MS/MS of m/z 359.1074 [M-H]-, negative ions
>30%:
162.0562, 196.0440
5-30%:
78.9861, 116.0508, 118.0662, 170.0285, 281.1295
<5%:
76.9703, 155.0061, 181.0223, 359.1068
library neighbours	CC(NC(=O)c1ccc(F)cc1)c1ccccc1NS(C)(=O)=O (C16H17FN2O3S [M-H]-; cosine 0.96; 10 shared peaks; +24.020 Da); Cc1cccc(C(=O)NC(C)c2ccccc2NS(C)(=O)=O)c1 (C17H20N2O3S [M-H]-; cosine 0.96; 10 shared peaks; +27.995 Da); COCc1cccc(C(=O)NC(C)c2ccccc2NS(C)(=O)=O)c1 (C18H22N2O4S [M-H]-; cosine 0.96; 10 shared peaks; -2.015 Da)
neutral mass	360.1144
candidate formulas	C18H26ClFS2 (-0.5 ppm), C18H20N2O4S (+0.8 ppm), C18H18ClFN4O (-1.8 ppm), C15H21F5O2S (-9.9 ppm); 107 CHNOPSFCl formulas within 10 ppm
formula	C18H20N2O4S
fragments	196.0440 C9H10NO2S-, 162.0562 C9H8NO2-, 78.9861 CH3O2S-
groups	amide; aniline nitrogen; sulfonamide; benzene ring
smiles	CC(NC(=O)c1ccc2c(c1)COC2)c1ccccc1NS(C)(=O)=O
instrument	Bruker timsTOF Pro 2
collision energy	40 eV
ccs	185.2
